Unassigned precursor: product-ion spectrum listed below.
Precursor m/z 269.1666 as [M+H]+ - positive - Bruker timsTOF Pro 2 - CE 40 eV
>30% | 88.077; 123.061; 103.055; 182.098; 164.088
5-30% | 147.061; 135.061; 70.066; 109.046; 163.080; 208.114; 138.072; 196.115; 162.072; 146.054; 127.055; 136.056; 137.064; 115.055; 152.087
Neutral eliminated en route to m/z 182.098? C4H9NO
Neutral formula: C14H21FN2O2
Please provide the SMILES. Fc1cccc(C2CN(CCO)CCN2CCO)c1
